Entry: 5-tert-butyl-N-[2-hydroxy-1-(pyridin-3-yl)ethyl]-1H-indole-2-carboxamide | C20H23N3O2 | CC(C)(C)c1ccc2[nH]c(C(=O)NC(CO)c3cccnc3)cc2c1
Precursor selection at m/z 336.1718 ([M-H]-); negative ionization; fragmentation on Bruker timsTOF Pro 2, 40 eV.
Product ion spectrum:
**+++ (> 30 %)** 172.114
**++ (5–30 %)** 214.126, 157.089
